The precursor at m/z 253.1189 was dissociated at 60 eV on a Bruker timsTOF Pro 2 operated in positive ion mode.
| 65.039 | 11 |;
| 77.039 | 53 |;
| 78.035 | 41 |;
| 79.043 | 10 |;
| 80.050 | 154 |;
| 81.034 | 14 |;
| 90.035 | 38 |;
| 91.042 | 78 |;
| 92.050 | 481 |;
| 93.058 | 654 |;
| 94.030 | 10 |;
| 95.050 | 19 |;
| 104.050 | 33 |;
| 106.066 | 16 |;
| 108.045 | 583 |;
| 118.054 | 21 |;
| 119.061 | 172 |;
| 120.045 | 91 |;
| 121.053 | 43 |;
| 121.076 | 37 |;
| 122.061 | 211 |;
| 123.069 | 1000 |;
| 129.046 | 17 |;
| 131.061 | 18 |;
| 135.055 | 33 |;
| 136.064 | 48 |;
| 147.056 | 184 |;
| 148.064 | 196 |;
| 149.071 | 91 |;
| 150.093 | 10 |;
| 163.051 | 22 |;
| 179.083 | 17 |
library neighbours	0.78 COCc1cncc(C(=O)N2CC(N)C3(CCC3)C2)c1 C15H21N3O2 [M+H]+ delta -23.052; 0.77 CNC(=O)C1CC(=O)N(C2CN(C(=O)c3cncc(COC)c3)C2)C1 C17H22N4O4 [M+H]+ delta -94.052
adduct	[M+H]+
formula	C12H16N2O4
fragments	123.069 C7H9NO+; 108.045 C6H6NO+; 93.058 C6H7N+
smiles	COCc1cncc(C(=O)NCC(C)C(=O)O)c1
